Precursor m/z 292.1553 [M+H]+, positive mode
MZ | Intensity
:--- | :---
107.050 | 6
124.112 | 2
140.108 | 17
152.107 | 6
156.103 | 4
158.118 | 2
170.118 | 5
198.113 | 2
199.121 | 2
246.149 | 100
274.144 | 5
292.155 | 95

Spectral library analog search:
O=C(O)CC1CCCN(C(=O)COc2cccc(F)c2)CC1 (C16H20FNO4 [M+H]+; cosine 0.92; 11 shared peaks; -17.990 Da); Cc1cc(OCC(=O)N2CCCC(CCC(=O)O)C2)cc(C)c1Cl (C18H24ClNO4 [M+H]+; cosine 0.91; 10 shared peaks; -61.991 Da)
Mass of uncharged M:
291.1471
Give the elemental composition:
C16H21NO4
Proposed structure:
O=C(O)CC1CCCN(C(=O)COc2ccccc2)CC1
Instrument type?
Bruker timsTOF Pro 2
Energy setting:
20 eV
